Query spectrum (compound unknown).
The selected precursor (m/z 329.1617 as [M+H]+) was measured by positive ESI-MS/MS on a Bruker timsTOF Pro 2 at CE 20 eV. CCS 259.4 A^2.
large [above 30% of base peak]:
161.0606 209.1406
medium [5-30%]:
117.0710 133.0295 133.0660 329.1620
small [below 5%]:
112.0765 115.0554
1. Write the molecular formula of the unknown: C17H20N4O3
2. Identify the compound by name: 4-[(3S,4S)-1-(2-cyclopropoxybenzoyl)-4-methoxypyrrolidin-3-yl]-1H-1,2,3-triazole
3. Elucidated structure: COC1CN(C(=O)c2ccccc2OC2CC2)CC1c1c[nH]nn1
